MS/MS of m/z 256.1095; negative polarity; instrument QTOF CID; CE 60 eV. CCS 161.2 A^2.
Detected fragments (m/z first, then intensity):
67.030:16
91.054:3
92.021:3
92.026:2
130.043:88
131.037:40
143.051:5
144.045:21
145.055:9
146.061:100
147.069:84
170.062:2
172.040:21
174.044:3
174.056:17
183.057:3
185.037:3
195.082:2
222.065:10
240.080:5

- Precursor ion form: [M-H]-
- Neutral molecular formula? C14H15N3O2
- Translate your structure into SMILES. COc1ccc2c(c1NC(=O)c1cc[nH]n1)CCC2
